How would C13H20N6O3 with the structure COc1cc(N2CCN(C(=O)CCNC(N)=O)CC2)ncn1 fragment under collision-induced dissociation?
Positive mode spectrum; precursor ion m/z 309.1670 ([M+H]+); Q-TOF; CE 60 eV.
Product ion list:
ion 111.056: 100 C5H7N2O+
ion 152.082: 46 C7H10N3O+
ion 138.067: 19 C6H8N3O+
ion 195.124: 16 C9H15N4O+
ion 137.067: 15
ion 109.077: 9 C6H9N2+
ion 136.051: 7 C6H6N3O+
ion 70.030: 7 C3H4NO+
ion 126.067: 5 C5H8N3O+
ion 125.059: 5
ion 178.098: 5 C9H12N3O+
ion 70.066: 3 C4H8N+
Ion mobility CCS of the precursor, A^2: 166.2
